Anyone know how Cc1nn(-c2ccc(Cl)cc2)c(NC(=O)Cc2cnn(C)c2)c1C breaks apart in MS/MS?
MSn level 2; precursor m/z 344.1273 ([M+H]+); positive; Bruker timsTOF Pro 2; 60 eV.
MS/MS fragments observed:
95.061;100.0 99.000;7.9 111.000;20.6 118.065;8.7 119.073;11.4 126.011;12.0 128.050;8.1 129.057;8.4 130.065;7.7 131.060;13.9
137.016;10.6 145.077;80.0 146.084;52.1 152.026;13.8 154.042;11.0 164.027;31.6 167.036;15.3 222.080;9.9
